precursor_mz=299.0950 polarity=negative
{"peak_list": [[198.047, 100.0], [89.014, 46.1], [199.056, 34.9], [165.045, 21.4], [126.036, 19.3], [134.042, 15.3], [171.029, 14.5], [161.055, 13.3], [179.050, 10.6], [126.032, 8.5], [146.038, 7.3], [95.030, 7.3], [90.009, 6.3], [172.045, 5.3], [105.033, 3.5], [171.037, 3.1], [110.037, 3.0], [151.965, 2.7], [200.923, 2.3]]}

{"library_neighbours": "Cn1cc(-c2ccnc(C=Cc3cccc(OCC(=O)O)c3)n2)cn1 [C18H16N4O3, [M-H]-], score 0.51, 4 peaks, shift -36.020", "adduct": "[M-H]-", "candidate_formulas": "C15H13FN4O2 (+0.1 ppm), C12H22F2O2S2 (-2.2 ppm), C10H19F2N2O4P (-9.2 ppm); 42 CHNOPSFCl formulas within 10 ppm", "formula": "C15H13FN4O2", "fragments": "172.045 C10H5FN2-; 161.055 C9H6FN2-; 95.030 C6H4F-", "name": "1-(4-fluorophenyl)-1',3'-dimethyl-1H,1'H-[3,4'-bipyrazole]-4-carboxylic acid", "smiles": "Cc1nn(C)cc1-c1nn(-c2ccc(F)cc2)cc1C(=O)O", "instrument": "Bruker timsTOF Pro 2", "collision_energy": "60 eV", "ccs": "191.9"}
